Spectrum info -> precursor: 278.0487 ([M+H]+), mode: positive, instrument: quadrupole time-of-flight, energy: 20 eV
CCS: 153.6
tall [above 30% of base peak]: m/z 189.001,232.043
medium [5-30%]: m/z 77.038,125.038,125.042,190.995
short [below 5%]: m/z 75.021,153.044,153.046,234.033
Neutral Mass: 277.0420
Precursor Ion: C10H13FNO5S+
Fragments: 232.043 C9H11FNO3S+, 77.038 C6H5+, 75.021 C6H3+
Formula: C10H12FNO5S
Smiles: c1c(S(=O)(=O)N(C)CC(=O)O)ccc(F)c1OC
